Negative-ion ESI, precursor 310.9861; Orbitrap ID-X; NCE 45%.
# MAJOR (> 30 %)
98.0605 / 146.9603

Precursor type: [M-H]-
Molecular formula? C12H13BrN2OS
